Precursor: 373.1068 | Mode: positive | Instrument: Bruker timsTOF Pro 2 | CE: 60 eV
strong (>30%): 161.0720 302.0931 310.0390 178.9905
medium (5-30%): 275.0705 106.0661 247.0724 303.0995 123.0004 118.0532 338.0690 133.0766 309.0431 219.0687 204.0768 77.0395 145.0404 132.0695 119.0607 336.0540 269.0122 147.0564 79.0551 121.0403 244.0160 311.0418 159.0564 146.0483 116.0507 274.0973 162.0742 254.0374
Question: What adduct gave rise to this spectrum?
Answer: [M+H]+
Question: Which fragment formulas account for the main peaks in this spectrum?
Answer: 338.0690 C18H13ClN3O2+, 310.0390 C16H9ClN3O2+, 302.0931 C18H12N3O2+, 178.9905 C9H4ClO2+, 133.0766 C8H9N2+, 123.0004 C7H4Cl+, 118.0532 C7H6N2+, 106.0661 C7H8N+
Question: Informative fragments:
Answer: 77.0395 = phenyl
Question: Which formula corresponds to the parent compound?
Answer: C18H17ClN4O3
Question: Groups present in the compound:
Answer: amide, benzene ring, furan, pyrazole, aryl chloride
Question: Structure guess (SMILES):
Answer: NC(=O)c1cnn2c1CC(CNC(=O)c1cc3cc(Cl)ccc3o1)CC2
